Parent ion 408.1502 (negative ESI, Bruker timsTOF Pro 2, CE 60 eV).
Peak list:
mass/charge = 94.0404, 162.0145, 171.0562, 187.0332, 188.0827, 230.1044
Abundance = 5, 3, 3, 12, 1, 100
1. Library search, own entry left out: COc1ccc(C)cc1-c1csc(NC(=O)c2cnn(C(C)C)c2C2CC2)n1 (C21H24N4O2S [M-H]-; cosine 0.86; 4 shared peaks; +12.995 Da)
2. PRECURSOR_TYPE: [M-H]-
3. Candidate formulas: C21H23N5O2S (+0.6 ppm), C15H28ClF4N3OS (-0.7 ppm), C14H23F3N7O2P (-6.9 ppm), C19H33Cl2NO2S (-8.4 ppm); 137 CHNOPSFCl formulas within 10 ppm
4. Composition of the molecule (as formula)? C21H23N5O2S
5. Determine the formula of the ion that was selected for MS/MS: C21H22N5O2S-
6. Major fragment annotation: 187.0332 C10H7N2S-, 171.0562 C10H7N2O-, 94.0404 C4H4N3-
7. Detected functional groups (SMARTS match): amide; methoxy; benzene ring; piperidine; thiazole; pyrimidine
8. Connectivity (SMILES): COc1ccc(C)cc1-c1csc(NC(=O)C2CCN(c3ncccn3)CC2)n1
